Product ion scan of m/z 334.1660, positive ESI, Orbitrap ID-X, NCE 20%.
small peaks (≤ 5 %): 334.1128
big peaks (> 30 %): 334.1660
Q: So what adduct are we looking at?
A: [M+H]+
Q: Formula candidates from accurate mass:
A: C13H26F3NO3S (+0.5 ppm), C19H19N5O (-0.7 ppm), C16H28FNOS2 (-2.7 ppm), C9H25FN5O5P (+3.0 ppm), C16H20FN5O2 (-4.1 ppm); 17 CHNOPSFCl formulas within 5 ppm
Q: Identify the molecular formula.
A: C19H19N5O
